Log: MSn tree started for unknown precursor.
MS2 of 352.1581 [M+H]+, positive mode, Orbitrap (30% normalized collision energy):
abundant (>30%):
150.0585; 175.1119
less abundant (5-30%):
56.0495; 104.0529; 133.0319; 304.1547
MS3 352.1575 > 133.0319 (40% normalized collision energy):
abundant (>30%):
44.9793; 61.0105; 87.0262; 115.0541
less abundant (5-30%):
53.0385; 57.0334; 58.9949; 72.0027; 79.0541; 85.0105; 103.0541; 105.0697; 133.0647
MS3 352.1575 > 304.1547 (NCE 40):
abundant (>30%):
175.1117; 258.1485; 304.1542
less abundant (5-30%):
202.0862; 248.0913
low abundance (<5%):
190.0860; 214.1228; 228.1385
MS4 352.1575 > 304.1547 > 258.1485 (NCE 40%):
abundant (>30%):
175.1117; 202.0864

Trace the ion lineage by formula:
C18H26NO4S+ -(C13H17NO2)-> C5H9O2S+
C18H26NO4S+ -(CH4S)-> C17H22NO4+ -(CH2O2)-> C16H20NO2+
Q: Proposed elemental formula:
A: C18H25NO4S
Q: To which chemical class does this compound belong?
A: Organic acids and derivatives / Carboxylic acids and derivatives
Q: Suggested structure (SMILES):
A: CSCCC(NC(=O)Cc1ccc2c(c1)CCC(C)(C)O2)C(=O)O
